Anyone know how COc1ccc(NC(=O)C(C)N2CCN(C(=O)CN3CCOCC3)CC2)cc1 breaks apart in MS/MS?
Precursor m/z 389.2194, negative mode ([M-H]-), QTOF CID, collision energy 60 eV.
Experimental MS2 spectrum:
|| m/z || Int. || annotation ||
|| 78.0350 || 146 || C5H4N- ||
|| 106.0293 || 148 || C6H4NO- ||
|| 107.0386 || 23 ||  ||
|| 134.0249 || 999 || C7H4NO2- ||
CCS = 198.1
